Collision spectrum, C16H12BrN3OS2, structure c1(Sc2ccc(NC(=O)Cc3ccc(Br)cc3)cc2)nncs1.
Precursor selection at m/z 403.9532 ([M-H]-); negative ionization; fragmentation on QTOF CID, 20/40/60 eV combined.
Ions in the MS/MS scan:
mass/charge height
403.953 93
207.999 2
168.965 38
150.002 17
78.919 100
